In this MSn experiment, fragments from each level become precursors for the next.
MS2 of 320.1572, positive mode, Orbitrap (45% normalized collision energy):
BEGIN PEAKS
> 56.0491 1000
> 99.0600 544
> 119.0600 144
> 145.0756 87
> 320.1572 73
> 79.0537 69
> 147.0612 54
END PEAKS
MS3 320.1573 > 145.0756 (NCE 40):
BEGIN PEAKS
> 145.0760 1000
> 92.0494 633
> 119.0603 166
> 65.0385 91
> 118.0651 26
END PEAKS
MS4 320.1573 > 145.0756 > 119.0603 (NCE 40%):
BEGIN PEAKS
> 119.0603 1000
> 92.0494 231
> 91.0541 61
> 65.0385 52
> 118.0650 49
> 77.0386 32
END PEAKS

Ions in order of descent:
C17H20F2N3O+ -(C8H11F2NO)-> C9H9N2+ -(C2H2)-> C7H7N2+
Which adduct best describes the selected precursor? [M+H]+. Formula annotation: C17H19F2N3O. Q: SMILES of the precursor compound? c1nc2ccccc2n1C1CN(C(=O)C2CCC(F)(F)CC2)C1.
